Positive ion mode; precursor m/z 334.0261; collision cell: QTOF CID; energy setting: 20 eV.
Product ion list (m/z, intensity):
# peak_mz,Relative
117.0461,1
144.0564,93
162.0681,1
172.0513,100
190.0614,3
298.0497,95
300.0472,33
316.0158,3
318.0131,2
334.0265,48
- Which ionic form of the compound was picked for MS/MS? [M+H]+
- Give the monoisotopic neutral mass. 333.0184
- Molecular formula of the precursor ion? C14H10Cl2N5O+
- Peak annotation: 298.0497 C14H9ClN5O+, 172.0513 C9H6N3O+, 144.0564 C8H6N3+
- Assignment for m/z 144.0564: C8H6N3+
- What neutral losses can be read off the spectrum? ClH (hydrogen chloride) to 298.0497
- Give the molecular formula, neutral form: C14H9Cl2N5O
- Count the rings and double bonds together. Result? 12
- Groups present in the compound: amide, pyridine, pyrazole, aryl chloride
- Any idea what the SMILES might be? O=C(Nc1cncc(Cl)c1Cl)c1cccc(-n2cccn2)n1
